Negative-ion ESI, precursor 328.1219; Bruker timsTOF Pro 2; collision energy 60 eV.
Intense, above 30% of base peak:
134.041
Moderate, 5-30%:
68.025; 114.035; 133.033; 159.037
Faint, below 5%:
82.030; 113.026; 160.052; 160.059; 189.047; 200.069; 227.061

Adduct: [M-H]-. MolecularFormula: C16H16FN5O2. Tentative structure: C1CC(O)(Cn2ccnn2)CN1C(=O)c1cc2c(F)cccc2[nH]1.
